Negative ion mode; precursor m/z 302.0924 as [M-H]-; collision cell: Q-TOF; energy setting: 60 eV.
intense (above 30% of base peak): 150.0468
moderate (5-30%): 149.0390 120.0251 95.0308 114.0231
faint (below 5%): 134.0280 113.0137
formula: C13H13F4N3O
smiles: FC(F)(F)C(C)(C)CC(=O)Nc1n[nH]c2cc(F)ccc12
